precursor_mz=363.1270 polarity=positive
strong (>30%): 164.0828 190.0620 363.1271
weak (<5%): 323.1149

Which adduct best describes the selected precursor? [M+H]+
What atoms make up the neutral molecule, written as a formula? C17H16F2N4O3
Structure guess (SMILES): Cn1nc(-c2ccco2)cc1NC(=O)NCc1cccc(OC(F)F)c1
Instrument: Bruker timsTOF Pro 2
Collision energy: 20 eV
Collision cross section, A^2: 181.6
